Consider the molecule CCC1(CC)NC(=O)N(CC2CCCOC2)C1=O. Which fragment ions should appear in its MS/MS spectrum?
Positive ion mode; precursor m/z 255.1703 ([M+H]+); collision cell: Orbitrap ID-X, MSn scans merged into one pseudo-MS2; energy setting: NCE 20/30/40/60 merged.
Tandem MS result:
M/Z | Abund
:-: | :-:
255.170 | 100
157.097 | 87
86.096 | 75
81.070 | 33
141.102 | 19
79.054 | 18
99.080 | 13
44.049 | 13
57.033 | 10
69.070 | 9
237.160 | 7
114.091 | 7
